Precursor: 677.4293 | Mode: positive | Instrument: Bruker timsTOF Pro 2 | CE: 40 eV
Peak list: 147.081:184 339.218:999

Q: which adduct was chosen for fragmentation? [2M+H]+
Theoretical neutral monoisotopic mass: 338.2107
Which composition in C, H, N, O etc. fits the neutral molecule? C20H26N4O
Molecular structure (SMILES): Cc1cnc(C)c(N2CCN(C(=O)c3ccc(C(C)C)cc3)CC2)n1
